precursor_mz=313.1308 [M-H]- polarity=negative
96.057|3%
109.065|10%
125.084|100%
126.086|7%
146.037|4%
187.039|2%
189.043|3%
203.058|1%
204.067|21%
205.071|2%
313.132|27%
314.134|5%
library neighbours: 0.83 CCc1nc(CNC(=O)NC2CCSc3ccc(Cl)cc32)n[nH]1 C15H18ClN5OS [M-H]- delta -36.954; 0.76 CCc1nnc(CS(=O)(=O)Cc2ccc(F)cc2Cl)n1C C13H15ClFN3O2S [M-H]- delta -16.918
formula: C16H18N4O3
smiles: CCc1nc(CNC(=O)Cc2coc3cc(OC)ccc23)n[nH]1
instrument: Bruker timsTOF Pro 2
collision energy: 20/40/60 eV combined
ccs: 182.0
